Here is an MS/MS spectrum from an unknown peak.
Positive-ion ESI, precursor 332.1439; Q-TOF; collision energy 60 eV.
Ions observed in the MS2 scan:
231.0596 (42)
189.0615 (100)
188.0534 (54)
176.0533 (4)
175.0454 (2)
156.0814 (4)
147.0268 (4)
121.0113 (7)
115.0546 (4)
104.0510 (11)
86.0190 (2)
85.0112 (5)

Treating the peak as [M+H]+ leaves a neutral of 332.1439 - 1.0073 = 331.1366 Da.
Searched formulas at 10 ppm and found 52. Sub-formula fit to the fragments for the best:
C8H23FN7O2PS +3.2 ppm, 97%
C11H20F3N3O5 +3.4 ppm, 90%
C17H21N3O2S +3.6 ppm, 95%
C10H24ClFN5O2P +7.9 ppm, 89%
Tied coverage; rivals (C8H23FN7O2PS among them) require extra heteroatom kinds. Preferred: C17H21N3O2S, +3.6 ppm, RDBE 9.
Explaining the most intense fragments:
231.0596 C12H11N2OS+, loss of C5H11NO
189.0615 C11H11NS+, loss of C6H11N2O2
188.0534 C11H10NS+, loss of C6H12N2O2
176.0533 C10H10NS+, loss of C7H12N2O2
Cleaved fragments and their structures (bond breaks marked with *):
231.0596 *C(=O)NCc1sc(-c2ccccc2)nc1C
189.0615 *Cc1sc(-c2ccccc2)nc1C
188.0534 *Cc1sc(-c2ccccc2)nc1C
176.0533 *c1sc(-c2ccccc2)nc1C
Confirmed: Cc1nc(-c2ccccc2)sc1CNC(=O)N1CCOC(C)C1 (C17H21N3O2S).
